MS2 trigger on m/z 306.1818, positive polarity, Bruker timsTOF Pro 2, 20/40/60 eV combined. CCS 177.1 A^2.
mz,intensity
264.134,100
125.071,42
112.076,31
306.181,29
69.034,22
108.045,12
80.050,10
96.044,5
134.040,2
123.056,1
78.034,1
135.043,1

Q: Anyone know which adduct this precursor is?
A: [M+H]+
Q: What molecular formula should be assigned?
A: C16H23N3O3
Q: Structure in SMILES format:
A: CCOCC(=O)N1CCC(C(=O)Nc2cc(C)ccn2)CC1
